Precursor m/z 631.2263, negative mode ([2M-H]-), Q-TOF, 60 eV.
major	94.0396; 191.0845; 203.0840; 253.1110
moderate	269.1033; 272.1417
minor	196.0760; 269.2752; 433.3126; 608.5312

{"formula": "C15H16N4O4", "smiles": "O=C(O)Cn1ccc(NC(=O)c2cc3c([nH]c2=O)CCCC3)n1", "name": "2-[3-(2-oxo-1,2,5,6,7,8-hexahydroquinoline-3-amido)-1H-pyrazol-1-yl]acetic acid"}
